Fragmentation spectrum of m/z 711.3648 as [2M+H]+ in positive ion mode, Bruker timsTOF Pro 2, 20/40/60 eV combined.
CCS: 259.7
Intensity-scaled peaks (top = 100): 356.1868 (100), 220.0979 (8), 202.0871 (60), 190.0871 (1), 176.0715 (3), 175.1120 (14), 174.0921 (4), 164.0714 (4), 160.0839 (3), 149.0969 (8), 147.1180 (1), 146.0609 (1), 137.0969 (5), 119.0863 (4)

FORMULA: C21H25NO4
GROUPS: lactam, alcohol, benzene ring
SMILES: C1CC(=O)Nc2cc(OCC(O)COc3c(C)ccc(C)c3C)ccc21
